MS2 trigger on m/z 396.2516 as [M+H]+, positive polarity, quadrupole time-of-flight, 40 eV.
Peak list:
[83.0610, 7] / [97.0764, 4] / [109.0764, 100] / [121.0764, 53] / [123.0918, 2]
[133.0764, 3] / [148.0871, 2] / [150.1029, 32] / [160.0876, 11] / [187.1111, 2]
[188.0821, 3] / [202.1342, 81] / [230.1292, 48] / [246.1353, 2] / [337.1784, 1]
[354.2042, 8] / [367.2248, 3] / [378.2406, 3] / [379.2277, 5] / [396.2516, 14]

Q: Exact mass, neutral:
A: 395.2434
Q: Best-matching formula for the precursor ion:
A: C21H30N7O+
Q: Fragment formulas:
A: 230.1292 C13H16N3O+; 202.1342 C12H16N3+; 150.1029 C8H12N3+; 121.0764 C7H9N2+; 109.0764 C6H9N2+
Q: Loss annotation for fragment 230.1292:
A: C8H14N4
Q: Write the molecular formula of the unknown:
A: C21H29N7O
Q: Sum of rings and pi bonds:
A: 11
Q: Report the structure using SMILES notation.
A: CC(C)c1cc(C(=O)N2CC(N)C(c3nccn3C)C2)c2cnn(C(C)C)c2n1
